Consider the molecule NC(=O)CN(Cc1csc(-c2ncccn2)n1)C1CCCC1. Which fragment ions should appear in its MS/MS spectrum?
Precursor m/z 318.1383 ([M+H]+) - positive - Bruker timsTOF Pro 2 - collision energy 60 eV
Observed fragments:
BIG PEAKS [>30%] at m/z 70.995	106.040	176.028 [C8H6N3S+].
MID-SIZE PEAKS [5-30%] at m/z 79.029 [C4H3N2+]	132.056.
SMALL PEAKS [<5%] at m/z 164.029 [C7H6N3S+]	178.024.
CCS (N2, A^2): 172.4
